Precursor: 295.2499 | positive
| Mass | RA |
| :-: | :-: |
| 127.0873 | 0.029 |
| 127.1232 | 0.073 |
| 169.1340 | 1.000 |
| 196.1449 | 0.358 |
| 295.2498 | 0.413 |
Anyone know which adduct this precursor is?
[M+H]+
Neutral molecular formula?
C16H30N4O
Note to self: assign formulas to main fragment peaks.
196.1449 C10H18N3O+; 169.1340 C9H17N2O+; 127.1232 C7H15N2+
Structure, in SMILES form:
N1(C2CC2)CCN(C(=O)NCCN(C(C)C)C2CC2)CC1
Instrument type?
Bruker timsTOF Pro 2
Collision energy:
20 eV
Collision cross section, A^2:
176.0
